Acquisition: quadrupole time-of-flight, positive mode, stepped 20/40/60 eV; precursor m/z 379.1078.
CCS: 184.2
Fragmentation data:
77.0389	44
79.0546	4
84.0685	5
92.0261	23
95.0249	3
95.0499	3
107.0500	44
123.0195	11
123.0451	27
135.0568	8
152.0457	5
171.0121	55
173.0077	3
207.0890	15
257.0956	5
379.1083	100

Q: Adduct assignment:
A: [M+H]+
Q: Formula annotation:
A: C16H18N4O5S
Q: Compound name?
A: 6-[4-(4-methoxybenzenesulfonyl)piperazine-1-carbonyl]-2,3-dihydropyridazin-3-one
Q: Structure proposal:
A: COc1ccc(S(=O)(=O)N2CCN(C(=O)c3ccc(=O)[nH]n3)CC2)cc1
